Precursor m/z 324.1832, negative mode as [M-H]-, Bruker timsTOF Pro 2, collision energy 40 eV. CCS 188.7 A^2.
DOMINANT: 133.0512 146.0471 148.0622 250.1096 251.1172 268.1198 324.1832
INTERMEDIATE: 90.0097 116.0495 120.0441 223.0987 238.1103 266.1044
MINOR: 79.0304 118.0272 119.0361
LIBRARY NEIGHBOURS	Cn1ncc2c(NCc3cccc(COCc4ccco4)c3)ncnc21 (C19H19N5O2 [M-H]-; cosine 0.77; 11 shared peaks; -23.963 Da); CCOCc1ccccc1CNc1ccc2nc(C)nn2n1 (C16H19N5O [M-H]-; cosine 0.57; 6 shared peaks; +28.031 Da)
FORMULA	C18H23N5O
FRAGMENTS	250.1096 C14H12N5-; 148.0622 C6H6N5-; 146.0471 C6H4N5-
GROUPS	benzene ring; pyrazole; pyrimidine
SMILES	Cn1ncc2c(NCc3cccc(COC(C)(C)C)c3)ncnc21
NAME	N-({3-[(tert-butoxy)methyl]phenyl}methyl)-1-methyl-1H-pyrazolo[3,4-d]pyrimidin-4-amine
